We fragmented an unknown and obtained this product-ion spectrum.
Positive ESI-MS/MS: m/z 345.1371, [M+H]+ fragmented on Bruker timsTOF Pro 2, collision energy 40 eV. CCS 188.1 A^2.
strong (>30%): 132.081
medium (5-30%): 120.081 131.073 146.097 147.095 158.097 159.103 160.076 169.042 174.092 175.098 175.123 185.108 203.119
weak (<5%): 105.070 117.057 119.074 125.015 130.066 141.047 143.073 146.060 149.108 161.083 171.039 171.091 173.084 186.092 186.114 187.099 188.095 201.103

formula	C19H21ClN2O2
groups	amide; secondary amine; benzene ring; aryl chloride
smiles	c1(Cl)ccc(OC(C)C(=O)Nc2cccc3c2CNCC3)cc1C
